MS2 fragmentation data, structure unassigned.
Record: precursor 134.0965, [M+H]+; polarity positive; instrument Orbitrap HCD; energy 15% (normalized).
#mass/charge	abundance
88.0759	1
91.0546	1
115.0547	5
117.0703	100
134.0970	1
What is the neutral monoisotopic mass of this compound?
133.0891
Assign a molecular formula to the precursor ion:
C9H12N+
Annotate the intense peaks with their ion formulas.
117.0703 C9H9+
Looking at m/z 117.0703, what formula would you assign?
C9H9+
In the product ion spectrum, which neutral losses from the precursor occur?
H3N (ammonia) to 117.0703
Which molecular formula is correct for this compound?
C9H11N
double_bond_equivalents:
5
Likely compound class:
Organic nitrogen compounds > Organonitrogen compounds > Amines
Substructures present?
primary amine; benzene ring
What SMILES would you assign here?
NC1CC1c1ccccc1
